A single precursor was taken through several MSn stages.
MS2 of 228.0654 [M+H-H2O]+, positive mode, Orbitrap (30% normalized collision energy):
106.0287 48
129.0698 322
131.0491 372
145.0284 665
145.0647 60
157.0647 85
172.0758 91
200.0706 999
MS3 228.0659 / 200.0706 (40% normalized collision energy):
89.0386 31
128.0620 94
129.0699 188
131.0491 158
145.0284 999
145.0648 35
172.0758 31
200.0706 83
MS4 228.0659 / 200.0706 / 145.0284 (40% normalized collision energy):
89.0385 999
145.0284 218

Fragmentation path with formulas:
C13H10NO3+, minus CO gives C12H10NO2+, minus C3H5N gives C9H5O2+
{"formula": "C13H11NO4", "smiles": "O=C(NC1(C(=O)O)CC1)c1cc2ccccc2o1"}
